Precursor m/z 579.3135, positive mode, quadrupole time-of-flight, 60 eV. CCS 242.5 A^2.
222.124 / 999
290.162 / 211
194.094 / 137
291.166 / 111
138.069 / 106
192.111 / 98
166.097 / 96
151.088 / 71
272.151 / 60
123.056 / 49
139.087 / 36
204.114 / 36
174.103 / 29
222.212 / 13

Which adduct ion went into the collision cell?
[2M+H]+
What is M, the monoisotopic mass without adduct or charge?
289.1539
Molecular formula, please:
C14H19N5O2
Give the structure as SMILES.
n1ccn(CCC(=O)N2CCCC2c2noc(CC)n2)c1
